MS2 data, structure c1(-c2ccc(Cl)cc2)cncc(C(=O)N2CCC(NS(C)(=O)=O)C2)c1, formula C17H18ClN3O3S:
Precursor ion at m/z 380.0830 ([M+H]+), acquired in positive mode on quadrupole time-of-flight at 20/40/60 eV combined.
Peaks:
Dominant [over 30%] | 380.0841 [C17H19ClN3O3S+], 188.0268 [C11H7ClN+], 216.0220, 218.0263
Intermediate [5 to 30%] | 153.0577, 154.0652 [C11H8N+], 203.0501, 152.0500 [C11H6N+], 161.0158, 155.0728, 220.0340
Minor [up to 5%] | 259.0638 [C14H12ClN2O+], 162.0133
CCS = 190.0
